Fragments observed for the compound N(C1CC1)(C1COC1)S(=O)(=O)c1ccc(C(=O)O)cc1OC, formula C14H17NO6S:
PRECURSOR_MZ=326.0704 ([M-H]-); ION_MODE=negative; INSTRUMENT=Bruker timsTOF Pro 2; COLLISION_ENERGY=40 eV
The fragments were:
strong (>30%): 105.035 [C7H5O-] 139.994 [C6H4O2S-] 168.997 [C7H5O3S-] 170.004 [C7H6O3S-] 176.039 [C6H10NO3S-]
medium (5-30%): 63.963 [O2S-] 92.026 [C6H4O-] 106.042 [C7H6O-] 141.001 [C6H5O2S-] 267.058 [C12H13NO4S-] 282.080 [C13H16NO4S-]
weak (<5%): 64.970 [HO2S-] 76.032 [C6H4-] 91.019 [C6H3O-] 110.991
